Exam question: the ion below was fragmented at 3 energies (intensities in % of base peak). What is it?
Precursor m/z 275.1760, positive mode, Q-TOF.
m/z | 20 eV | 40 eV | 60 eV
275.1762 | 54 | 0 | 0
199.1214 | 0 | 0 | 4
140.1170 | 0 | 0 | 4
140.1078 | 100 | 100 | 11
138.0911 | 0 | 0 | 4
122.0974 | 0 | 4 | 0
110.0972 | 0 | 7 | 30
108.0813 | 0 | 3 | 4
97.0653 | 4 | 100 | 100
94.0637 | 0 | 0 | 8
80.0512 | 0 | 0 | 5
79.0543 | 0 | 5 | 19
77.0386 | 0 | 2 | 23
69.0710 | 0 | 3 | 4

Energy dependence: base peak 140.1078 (C8H14NO+) at low CE -> 97.0653 (C6H9O+) at high CE.
Which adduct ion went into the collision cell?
[M+H]+
Which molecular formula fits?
C16H22N2O2
What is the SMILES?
Cc1cccc(NC(=O)CN2CCC3(CCOC3)C2)c1
Exam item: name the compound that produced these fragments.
N-(3-methylphenyl)-2-{2-oxa-7-azaspiro[4.4]nonan-7-yl}acetamide
